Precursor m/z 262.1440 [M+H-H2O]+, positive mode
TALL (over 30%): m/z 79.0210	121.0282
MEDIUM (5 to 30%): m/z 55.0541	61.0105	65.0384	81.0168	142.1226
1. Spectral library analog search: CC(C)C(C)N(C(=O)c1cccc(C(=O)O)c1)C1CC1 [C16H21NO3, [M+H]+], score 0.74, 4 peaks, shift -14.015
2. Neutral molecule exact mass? 279.1471
3. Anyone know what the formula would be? C15H21NO4
4. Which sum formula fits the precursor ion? C15H20NO3+
5. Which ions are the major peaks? 142.1226 C8H16NO+; 121.0282 C7H5O2+; 65.0384 C5H5+; 55.0541 C4H7+
6. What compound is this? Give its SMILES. O=C(O)CCCCCCCNC(=O)c1ccccc1O
7. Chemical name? Salcaprozic acid
8. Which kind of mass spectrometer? Orbitrap ID-X
9. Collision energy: NCE 60
